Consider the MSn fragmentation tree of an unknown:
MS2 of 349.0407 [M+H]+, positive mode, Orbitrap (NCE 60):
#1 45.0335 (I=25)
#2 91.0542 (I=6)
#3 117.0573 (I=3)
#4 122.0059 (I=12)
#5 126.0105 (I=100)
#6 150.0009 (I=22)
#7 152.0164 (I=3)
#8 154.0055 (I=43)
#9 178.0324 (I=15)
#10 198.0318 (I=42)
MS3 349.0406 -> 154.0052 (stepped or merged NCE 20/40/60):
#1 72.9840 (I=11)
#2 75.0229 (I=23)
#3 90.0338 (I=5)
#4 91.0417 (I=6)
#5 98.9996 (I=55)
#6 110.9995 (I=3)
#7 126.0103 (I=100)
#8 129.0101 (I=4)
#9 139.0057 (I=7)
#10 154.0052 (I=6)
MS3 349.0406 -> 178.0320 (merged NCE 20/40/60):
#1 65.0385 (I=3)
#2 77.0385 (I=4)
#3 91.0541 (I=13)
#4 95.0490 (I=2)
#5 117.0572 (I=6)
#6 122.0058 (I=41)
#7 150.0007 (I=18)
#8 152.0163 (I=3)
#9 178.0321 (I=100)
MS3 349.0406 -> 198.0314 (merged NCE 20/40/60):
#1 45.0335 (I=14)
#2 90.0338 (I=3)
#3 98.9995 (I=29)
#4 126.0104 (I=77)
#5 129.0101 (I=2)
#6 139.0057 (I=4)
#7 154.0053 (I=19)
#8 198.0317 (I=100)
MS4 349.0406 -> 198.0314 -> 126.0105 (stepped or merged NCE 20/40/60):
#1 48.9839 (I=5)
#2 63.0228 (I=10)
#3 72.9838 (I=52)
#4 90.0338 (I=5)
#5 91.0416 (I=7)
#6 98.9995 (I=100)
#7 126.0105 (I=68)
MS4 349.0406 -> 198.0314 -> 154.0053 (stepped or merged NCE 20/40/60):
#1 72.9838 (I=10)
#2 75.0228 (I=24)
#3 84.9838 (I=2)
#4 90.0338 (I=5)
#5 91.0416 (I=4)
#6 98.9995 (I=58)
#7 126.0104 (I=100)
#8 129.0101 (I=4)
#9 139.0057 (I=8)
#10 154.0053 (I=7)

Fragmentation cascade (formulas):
C16H14ClN2O3S+ -(C9H9NO2S)-> C7H5ClNO+
C16H14ClN2O3S+ -(C7H6ClNO2)-> C9H8NOS+
C16H14ClN2O3S+ -(C7H5NOS)-> C9H9ClNO2+ -(C3H4O2)-> C6H5ClN+
C16H14ClN2O3S+ -(C7H5NOS)-> C9H9ClNO2+ -(C2H4O)-> C7H5ClNO+
1. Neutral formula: C16H13ClN2O3S
2. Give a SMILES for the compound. O=C(Nc1ccc(Cl)cc1)OCCSc1nc2ccccc2o1
